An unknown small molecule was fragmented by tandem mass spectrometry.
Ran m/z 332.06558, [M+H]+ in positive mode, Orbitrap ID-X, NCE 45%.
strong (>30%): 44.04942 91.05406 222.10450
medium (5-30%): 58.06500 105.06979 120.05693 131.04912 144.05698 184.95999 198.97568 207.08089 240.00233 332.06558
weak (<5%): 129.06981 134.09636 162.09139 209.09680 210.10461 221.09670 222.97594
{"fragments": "222.10450 C16H14O+; 91.05406 C7H7+; 44.04942 C2H6N+", "diagnostic_ions": "91.05406 = benzyl/tropylium", "formula": "C17H18BrNO", "groups": "phenol; tertiary amine; benzene ring; aryl bromide", "smiles": "c1ccccc1C1CN(C)CCc2cc(Br)c(O)cc21"}
